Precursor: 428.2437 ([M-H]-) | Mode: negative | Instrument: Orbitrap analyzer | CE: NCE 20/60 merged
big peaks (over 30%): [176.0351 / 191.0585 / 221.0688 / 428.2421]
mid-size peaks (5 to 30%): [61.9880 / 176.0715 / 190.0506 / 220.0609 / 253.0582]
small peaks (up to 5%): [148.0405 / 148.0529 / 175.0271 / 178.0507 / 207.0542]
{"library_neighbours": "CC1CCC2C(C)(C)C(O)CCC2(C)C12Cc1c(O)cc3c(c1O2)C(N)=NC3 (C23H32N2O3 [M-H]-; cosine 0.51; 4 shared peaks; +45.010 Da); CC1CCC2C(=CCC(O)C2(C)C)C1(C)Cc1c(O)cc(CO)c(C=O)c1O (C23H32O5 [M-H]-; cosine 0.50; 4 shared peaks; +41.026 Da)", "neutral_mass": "429.2515", "formula": "C25H35NO5", "precursor_ion": "C25H34NO5-", "class": "Isoindoles and derivatives / Isoindolines", "smiles": "CC1CCC2C(C)(C)C(O)CCC2(C)C12Cc1c(O)cc3c(c1O2)CN(CCO)C3=O", "name": "Stachybotramide"}
